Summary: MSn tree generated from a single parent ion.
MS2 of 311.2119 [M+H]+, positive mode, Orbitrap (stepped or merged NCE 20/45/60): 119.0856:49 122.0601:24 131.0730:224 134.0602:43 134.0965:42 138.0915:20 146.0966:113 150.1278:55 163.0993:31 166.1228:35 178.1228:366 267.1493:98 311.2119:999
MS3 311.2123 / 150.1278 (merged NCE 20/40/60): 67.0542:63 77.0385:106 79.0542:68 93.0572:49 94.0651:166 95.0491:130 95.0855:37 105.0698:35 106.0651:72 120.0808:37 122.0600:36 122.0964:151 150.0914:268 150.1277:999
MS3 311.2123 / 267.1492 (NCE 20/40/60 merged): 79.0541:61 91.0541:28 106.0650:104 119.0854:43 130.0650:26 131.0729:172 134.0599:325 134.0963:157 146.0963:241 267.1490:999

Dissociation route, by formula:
C20H27N2O+, minus C10H11NO gives C10H16N+
C20H27N2O+, minus C3H8 gives C17H19N2O+
Question: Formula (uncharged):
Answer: C20H26N2O
Question: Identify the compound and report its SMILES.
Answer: c1(N=Cc2ccc(N(CC)CC)cc2O)c(C)cc(C)cc1C
